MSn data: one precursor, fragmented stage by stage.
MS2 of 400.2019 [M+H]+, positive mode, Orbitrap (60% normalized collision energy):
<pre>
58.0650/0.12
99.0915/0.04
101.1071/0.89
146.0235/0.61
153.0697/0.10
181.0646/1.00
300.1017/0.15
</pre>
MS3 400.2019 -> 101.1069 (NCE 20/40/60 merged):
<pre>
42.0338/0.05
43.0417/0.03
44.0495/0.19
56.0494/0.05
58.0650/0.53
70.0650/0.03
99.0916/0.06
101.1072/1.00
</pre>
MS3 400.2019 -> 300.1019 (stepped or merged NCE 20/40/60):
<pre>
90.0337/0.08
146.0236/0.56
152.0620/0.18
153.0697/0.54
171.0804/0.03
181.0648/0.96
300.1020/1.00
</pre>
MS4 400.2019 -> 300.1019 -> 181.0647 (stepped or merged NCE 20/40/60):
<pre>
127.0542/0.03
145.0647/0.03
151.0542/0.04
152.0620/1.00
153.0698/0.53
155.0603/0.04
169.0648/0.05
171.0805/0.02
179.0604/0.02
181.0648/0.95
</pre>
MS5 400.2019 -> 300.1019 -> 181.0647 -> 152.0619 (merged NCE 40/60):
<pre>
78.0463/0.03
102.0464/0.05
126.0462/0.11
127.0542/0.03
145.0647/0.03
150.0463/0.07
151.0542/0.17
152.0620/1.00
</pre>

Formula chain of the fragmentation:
C25H26N3O2+ -(C20H13NO2)-> C5H13N2+
C25H26N3O2+ -(C5H12N2)-> C20H14NO2+ -(C7H5NO)-> C13H9O+ -(CHO)-> C12H8+
1. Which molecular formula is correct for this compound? C25H25N3O2
2. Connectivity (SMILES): CN1CCN(C(=O)c2ccccc2NC(=O)c2ccc(-c3ccccc3)cc2)CC1
